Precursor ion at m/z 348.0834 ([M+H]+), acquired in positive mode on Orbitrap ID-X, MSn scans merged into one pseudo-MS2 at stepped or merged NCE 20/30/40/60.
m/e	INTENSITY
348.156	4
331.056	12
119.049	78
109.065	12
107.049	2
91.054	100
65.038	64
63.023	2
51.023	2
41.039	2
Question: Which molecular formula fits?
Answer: C16H17N3O2S2
Question: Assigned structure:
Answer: Cc1ccccc1C(=O)NC(=S)Nc1sc(C)c(C)c1C(N)=O
